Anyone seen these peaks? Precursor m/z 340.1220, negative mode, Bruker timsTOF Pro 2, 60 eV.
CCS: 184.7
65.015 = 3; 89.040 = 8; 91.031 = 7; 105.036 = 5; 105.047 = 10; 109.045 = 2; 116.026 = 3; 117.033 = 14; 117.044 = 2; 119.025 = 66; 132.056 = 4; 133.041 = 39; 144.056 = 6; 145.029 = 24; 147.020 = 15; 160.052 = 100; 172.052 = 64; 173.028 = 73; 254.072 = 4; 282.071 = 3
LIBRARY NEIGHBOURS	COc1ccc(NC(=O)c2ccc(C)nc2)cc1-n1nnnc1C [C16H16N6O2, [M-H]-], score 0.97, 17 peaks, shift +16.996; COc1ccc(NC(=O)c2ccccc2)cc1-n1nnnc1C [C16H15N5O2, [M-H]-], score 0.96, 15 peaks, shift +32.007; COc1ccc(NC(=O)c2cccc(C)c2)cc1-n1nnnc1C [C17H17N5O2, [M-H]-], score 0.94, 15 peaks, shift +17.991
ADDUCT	[M-H]-
CANDIDATE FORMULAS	C17H16FN5O2 (+1.4 ppm), C10H24N5O4PS (+1.8 ppm), C13H22ClF2N3O3 (-7.3 ppm), C15H26Cl2FNO2 (-9.3 ppm), C15H24N3O2PS (-10.0 ppm); 55 CHNOPSFCl formulas within 10 ppm
FORMULA	C17H16FN5O2
FRAGMENTS	172.052 C9H6N3O-, 160.052 C8H6N3O-, 144.056 C8H6N3-, 117.033 C8H5O-, 89.040 C7H5-
SMILES	COc1ccc(NC(=O)c2ccc(C)c(F)c2)cc1-n1nnnc1C
